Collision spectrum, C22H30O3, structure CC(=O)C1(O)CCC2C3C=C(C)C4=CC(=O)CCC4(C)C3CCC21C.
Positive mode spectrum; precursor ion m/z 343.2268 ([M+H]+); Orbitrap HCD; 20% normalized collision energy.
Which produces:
343.2264/100 | 325.2159/27 | 267.1737/17 | 187.1112/14 | 307.2056/7 | 175.1114/4 | 265.1938/4 | 283.2054/4 | 189.1270/4 | 255.1734/3 | 224.1554/3 | 241.1583/3
